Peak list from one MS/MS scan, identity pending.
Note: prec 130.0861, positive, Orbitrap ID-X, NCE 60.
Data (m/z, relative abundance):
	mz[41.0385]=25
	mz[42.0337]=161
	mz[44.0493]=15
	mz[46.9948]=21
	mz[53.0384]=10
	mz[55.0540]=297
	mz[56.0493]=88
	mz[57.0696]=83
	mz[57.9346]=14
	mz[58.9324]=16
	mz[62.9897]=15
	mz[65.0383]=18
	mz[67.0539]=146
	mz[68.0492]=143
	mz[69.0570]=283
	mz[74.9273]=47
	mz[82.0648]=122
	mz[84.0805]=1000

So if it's [M+H]+, the molecule itself is 130.0861 - 1.0073 = 129.0788 Da.
Candidate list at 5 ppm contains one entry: C6H11NO2 (-1.2 ppm, RDBE 2).
Fragment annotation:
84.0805 C5H10N+, loss of formic acid (or H2O + CO) (CH2O2)
69.0570 C4H7N+, loss of C2H5O2
67.0539 C5H7+, loss of CH5NO2
55.0540 C4H7+, loss of glycine (C2H5NO2)
42.0337 C2H4N+, loss of C4H8O2
Fragmentation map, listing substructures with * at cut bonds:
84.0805 *C1NCCC1C
69.0570 *C1CCNC1*
55.0540 *CCC(*)C
These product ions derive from CC1CCNC1C(=O)O, molecular formula C6H11NO2.
The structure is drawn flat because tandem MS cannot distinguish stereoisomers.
